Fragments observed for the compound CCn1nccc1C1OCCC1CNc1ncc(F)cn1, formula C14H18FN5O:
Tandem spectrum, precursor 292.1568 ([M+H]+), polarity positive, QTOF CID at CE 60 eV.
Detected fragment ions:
intense (30-100%): [97.020 [C4H2FN2+]; 99.035 [C4H4FN2+]; 121.076 [C7H9N2+]; 126.047 [C5H5FN3+]]
moderate (5-30%): [77.014 [C4HN2+]; 77.039; 79.029 [C4H3N2+]; 80.050 [C5H6N+]; 81.045 [C4H5N2+]; 94.065 [C6H8N+]; 107.061 [C6H7N2+]; 109.077 [C6H9N2+]; 110.040; 119.061 [C7H7N2+]; 135.093]
faint (0-5%): [137.107 [C8H13N2+]]
